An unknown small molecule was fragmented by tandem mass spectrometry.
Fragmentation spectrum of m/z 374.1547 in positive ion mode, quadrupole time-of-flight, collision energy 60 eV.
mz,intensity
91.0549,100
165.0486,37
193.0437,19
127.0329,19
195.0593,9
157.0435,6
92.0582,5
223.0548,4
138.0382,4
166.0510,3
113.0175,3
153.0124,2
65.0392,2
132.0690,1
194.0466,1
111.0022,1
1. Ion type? [M+H]+
2. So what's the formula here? C19H23N3O3S
3. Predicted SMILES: O=C(CC1CN(Cc2ccccc2)CCO1)Nc1nc2c(s1)COCC2
4. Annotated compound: 2-(4-benzylmorpholin-2-yl)-N-{4H,6H,7H-pyrano[4,3-d][1,3]thiazol-2-yl}acetamide
